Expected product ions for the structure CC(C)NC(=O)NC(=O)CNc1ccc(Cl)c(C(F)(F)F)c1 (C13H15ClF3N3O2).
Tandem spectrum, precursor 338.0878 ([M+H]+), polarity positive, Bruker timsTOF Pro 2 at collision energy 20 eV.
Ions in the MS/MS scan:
279.015 5 C10H7ClF3N2O2+
253.035 28 C9H9ClF3N2O+
208.014 100
143.082 31 C6H11N2O2+
101.035 5 C3H5N2O2+
